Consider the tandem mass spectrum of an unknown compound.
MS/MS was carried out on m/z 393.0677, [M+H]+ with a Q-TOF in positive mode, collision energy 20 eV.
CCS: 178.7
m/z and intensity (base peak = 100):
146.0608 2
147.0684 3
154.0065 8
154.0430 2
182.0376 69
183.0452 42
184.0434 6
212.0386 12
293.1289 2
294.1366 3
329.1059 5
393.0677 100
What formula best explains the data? C18H17ClN2O4S
Proposed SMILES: c1cc2c(cc1S(=O)(=O)N1CC(C)Oc3c(Cl)cccc31)C(=O)NCC2
Can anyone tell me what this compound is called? 7-[(8-chloro-2-methyl-3,4-dihydro-2H-1,4-benzoxazin-4-yl)sulfonyl]-1,2,3,4-tetrahydroisoquinolin-1-one
